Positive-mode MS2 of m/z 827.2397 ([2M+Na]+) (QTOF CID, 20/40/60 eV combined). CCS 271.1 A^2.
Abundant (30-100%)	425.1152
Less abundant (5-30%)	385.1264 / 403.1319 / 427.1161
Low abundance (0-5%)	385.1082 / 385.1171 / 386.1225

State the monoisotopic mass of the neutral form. 402.1249
Composition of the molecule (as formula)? C20H22N2O5S
Identify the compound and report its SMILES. O=S(=O)(c1cccc(C(=O)NCCc2ccc(C(=O)O)cc2)c1)N1CCCC1
